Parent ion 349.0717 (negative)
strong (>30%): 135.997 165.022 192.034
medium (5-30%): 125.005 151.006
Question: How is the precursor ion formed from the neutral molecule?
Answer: [M-H]-
Question: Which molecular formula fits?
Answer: C15H15ClN4O4
Question: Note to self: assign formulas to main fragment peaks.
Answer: 192.034 C9H7ClN3-
Question: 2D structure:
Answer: Cc1nn(-c2cccc(Cl)c2)nc1C(=O)N1CCOC(C(=O)O)C1
Question: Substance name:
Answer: 4-[2-(3-chlorophenyl)-5-methyl-2H-1,2,3-triazole-4-carbonyl]morpholine-2-carboxylic acid
Question: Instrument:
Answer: Bruker timsTOF Pro 2
Question: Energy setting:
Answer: 40 eV
Question: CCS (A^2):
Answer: 184.2
